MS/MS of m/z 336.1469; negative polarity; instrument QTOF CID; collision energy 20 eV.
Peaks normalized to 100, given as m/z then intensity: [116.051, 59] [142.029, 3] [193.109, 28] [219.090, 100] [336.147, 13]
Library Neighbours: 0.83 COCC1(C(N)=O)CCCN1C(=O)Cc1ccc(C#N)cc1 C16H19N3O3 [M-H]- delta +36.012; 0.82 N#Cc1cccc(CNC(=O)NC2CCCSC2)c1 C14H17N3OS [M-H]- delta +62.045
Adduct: [M-H]-
Candidate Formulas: C18H19N5O2 (+0.9 ppm), C18H27NOS2 (+2.3 ppm), C15H25F2NO3S (+5.5 ppm), C12H24ClN5O4 (+7.4 ppm), C18H24FNO2S (+8.9 ppm); 38 CHNOPSFCl formulas within 10 ppm
Formula: C18H19N5O2
Rdbe: 12
Smiles: O=C(Cc1cccc(C#N)c1)NC1CCOCC1Nc1ccncn1
